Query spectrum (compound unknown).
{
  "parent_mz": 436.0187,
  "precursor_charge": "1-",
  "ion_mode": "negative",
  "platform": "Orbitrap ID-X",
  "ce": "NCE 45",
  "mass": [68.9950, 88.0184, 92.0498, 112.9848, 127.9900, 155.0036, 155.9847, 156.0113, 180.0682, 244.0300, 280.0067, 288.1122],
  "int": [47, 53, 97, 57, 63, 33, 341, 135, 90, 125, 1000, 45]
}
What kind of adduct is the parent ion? [M-H]-. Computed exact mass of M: 437.0271. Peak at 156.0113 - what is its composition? C6H6NO2S-. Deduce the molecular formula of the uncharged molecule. C18H16ClN3O4S2. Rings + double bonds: 12. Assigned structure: Nc1cc(Cl)c(S(=O)(=O)Nc2ccccc2)cc1S(=O)(=O)Nc1ccccc1.
